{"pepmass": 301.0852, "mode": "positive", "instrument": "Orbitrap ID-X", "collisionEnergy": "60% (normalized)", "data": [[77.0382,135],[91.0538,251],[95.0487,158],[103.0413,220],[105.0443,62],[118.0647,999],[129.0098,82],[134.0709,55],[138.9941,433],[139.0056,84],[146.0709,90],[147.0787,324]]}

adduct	[M+H]+
formula	C15H13ClN4O
smiles	Cn1nnc2cc(CNC(=O)c3cccc(Cl)c3)ccc21
name	3-CHLORO-N-[(1-METHYL-1H-1,2,3-BENZOTRIAZOL-5-YL)METHYL]BENZAMIDE
